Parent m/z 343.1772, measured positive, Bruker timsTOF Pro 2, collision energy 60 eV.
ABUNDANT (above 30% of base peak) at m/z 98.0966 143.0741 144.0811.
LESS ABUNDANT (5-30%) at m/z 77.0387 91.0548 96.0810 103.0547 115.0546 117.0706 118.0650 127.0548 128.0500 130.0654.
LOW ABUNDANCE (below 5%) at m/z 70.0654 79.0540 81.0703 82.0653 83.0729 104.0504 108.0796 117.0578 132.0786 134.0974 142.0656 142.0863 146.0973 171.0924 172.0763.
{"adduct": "[M+H]+", "formula": "C18H22N4O3", "precursor_ion": "C18H23N4O3+", "rdbe": "10", "groups": "carboxylic acid; amide; benzene ring; piperidine", "smiles": "Cc1c(CC(=O)N2CCCC(C)(C(=O)O)C2)nnn1-c1ccccc1"}
